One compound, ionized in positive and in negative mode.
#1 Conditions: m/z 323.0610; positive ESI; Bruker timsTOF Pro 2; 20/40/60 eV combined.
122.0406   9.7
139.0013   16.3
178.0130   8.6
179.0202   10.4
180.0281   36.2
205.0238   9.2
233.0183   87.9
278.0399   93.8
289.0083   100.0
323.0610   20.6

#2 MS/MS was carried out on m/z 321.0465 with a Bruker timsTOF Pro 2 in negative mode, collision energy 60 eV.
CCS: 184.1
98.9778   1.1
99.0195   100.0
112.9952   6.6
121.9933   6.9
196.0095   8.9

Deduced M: 322.0537 from 323.0610 as [M+H]+; 322.0538 from 321.0465 as [M-H]-.
Question: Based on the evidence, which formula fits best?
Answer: C13H11FN4O3S
Question: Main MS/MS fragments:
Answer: from the [M-H]- precursor, 99.0195 C3H3N2O2-
Question: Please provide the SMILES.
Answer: c1(-c2ncc(C(=O)NC(C(N)=O)C(N)=O)s2)ccccc1F
